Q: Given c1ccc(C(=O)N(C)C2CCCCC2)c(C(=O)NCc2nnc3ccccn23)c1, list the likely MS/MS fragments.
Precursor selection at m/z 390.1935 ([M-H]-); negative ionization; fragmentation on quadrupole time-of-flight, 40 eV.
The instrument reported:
>30%	118.041 [C6H4N3-]; 146.025 [C8H4NO2-]; 277.074 [C15H9N4O2-]
5-30%	102.035 [C7H4N-]; 173.047 [C8H5N4O-]; 184.027; 278.084
<5%	77.040 [C6H5-]; 91.029; 105.034 [C7H5O-]; 147.018; 159.034; 251.094 [C14H11N4O-]; 279.081
Collision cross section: 193.5
